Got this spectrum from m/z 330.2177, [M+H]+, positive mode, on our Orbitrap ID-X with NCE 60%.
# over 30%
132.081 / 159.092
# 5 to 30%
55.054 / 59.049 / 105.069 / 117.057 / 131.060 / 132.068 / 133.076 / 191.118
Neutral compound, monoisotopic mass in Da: 329.2103. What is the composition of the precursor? C19H28N3O2+. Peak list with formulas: 191.118 C11H15N2O+, 159.092 C10H11N2+, 133.076 C8H9N2+, 132.081 C9H10N+, 132.068 C8H8N2+, 131.060 C8H7N2+, 117.057 C8H7N+, 59.049 C3H7O+. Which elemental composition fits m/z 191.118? C11H15N2O+. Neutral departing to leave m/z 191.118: C8H13NO. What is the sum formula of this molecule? C19H27N3O2. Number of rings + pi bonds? 8. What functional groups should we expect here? methoxy; urea; benzene ring; indole. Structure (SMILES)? COCCn1cc(NC(=O)NC2CCCCC2C)c2ccccc21.
